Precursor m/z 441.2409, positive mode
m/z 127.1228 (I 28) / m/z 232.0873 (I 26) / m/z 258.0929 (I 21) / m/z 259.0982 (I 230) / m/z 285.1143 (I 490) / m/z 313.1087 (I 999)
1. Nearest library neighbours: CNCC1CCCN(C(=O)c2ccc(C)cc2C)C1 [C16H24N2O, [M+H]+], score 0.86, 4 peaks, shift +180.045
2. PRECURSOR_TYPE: [M+H]+
3. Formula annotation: C26H28N6O
4. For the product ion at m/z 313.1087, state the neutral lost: C7H16N2
5. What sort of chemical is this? Indazoles
6. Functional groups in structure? tertiary amine; benzene ring; indole; piperazine; pyrazole
7. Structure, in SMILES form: CC(C)N1CCN(Cc2cnc(-c3cc(-c4cccc5[nH]ccc45)cc4[nH]ncc34)o2)CC1
8. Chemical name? nemiralisib
9. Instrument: Orbitrap ID-X
10. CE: merged NCE 20/30/60
